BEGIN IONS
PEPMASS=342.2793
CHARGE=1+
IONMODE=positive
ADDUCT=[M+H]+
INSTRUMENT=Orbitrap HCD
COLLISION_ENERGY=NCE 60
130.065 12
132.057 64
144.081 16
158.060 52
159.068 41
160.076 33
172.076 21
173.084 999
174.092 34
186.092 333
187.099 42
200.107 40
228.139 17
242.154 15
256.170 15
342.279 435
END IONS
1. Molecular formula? C23H35NO
2. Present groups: benzene ring, pyridine, long alkyl chain
3. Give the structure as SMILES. c12ccccc1c(=O)cc(CCCCCCCCCCCCC)n2C
4. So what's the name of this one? Dihydroevocarpine
5. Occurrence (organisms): Tetradium ruticarpum
